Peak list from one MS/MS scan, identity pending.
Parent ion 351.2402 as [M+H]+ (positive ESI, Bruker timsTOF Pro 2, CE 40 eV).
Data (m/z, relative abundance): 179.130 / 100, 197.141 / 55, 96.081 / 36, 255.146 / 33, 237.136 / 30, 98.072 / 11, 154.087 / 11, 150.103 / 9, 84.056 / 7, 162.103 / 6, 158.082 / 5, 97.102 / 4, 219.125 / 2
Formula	C18H30N4O3
Smiles	CC1CCC(OCC(=O)N2CCCC(O)(Cc3nncn3C)C2)CC1
